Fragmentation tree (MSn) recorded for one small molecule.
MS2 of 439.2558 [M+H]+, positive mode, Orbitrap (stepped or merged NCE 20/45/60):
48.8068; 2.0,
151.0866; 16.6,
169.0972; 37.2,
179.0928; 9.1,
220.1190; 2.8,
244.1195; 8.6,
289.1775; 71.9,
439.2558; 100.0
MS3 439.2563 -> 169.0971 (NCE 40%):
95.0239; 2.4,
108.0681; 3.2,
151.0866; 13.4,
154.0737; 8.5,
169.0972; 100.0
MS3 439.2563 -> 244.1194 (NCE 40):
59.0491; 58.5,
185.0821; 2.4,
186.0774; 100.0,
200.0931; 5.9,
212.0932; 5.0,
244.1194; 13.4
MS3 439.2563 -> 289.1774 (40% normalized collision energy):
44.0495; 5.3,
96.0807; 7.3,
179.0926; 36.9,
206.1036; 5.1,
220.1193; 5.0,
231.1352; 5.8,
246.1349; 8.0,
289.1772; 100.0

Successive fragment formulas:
C22H31N8O2+ -(C10H17N3O)-> C12H14N5O+
C22H31N8O2+ -(C8H10N2O)-> C14H21N6O+
Formula	C22H30N8O2
Smiles	COCCn1cnc2c(N3CC4CN(C(=O)c5cc(C(C)(C)C)[nH]n5)CC4C3)ncnc21
